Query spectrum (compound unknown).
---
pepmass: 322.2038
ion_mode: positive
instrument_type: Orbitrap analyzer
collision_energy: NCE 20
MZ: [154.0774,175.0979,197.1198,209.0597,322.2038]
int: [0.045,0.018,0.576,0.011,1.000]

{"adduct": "[M+H]+", "formula": "C16H24FN5O", "groups": "urea, piperazine, pyrimidine, aryl fluoride", "smiles": "Cc1ncnc(N2CCN(C(=O)NC3CCCCC3)CC2)c1F"}
